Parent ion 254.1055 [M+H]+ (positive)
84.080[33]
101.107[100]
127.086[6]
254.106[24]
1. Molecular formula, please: C12H16ClN3O
2. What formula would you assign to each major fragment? 127.086 C6H11N2O+, 101.107 C5H13N2+, 84.080 C5H10N+
3. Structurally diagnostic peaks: 84.080 = tetrahydropyridinium (piperidine type)
4. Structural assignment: c1(NC(=O)NC2CCNCC2)cccc(Cl)c1
5. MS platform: Orbitrap ID-X
6. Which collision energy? NCE 20%
